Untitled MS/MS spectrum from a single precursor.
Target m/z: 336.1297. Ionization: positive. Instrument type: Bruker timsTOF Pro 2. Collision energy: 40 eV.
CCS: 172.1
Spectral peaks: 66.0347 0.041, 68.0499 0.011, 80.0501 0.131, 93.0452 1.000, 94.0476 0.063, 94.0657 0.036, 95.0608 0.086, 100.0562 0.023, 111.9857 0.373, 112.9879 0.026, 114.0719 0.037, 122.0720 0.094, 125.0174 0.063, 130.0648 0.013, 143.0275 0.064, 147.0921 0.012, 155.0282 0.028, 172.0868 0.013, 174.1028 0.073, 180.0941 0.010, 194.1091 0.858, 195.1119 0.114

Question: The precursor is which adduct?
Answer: [M+H]+
Question: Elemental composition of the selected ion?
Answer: C15H19FN5OS+
Question: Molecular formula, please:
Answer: C15H18FN5OS
Question: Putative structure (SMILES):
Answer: n1cscc1C(=O)N(C)CC1CC(F)CN1Cc1cncnc1
Question: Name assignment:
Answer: N-{[(2S,4S)-4-fluoro-1-[(pyrimidin-5-yl)methyl]pyrrolidin-2-yl]methyl}-N-methyl-1,3-thiazole-4-carboxamide
